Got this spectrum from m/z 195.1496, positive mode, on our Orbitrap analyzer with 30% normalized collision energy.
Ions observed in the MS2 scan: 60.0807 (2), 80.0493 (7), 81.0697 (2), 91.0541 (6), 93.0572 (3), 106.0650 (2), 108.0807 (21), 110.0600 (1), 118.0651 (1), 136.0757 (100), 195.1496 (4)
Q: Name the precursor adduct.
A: [M]+
Q: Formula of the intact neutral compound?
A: C11H19N2O+
Q: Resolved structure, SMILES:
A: C1CC(=O)N(CC#CC[N+](C)(C)C)C1
Q: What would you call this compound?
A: Oxotremorine M
